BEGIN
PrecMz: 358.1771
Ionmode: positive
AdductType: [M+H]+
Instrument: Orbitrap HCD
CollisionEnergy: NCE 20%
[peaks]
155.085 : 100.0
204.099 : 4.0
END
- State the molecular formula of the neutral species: C22H22F3N
- Can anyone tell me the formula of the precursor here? C22H23F3N+
- Main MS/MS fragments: 204.099 C10H13F3N+; 155.085 C12H11+
- Can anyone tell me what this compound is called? Cinacalcet
- Enter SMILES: c12ccccc1c(C(C)NCCCc1cccc(C(F)(F)F)c1)ccc2
